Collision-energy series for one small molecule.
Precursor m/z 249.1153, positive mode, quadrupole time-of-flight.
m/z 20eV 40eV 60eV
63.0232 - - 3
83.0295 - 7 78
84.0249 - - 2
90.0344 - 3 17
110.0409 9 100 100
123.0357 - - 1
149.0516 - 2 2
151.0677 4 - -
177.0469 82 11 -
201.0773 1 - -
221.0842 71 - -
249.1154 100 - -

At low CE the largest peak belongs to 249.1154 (C12H14FN4O+); by high CE, 110.0409 (C6H5FN+) is largest.
- Which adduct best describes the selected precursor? [M+H]+
- Interpreted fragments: 221.0842 C10H10FN4O+, 110.0409 C6H5FN+
- Identify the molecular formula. C12H13FN4O
- Structural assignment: CCOc1cc(NCc2ncccc2F)ncn1
- Annotated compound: 6-ethoxy-N-[(3-fluoropyridin-2-yl)methyl]pyrimidin-4-amine
